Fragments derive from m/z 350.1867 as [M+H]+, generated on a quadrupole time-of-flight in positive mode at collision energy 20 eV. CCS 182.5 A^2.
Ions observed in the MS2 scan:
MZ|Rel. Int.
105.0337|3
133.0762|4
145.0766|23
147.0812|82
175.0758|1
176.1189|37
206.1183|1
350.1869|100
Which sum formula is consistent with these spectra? C21H23N3O2
Elucidated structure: CN(CCc1nc2ccccc2[nH]1)C(=O)C1(c2ccccc2)CCCO1
Identified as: N-[2-(1H-1,3-benzodiazol-2-yl)ethyl]-N-methyl-2-phenyloxolane-2-carboxamide
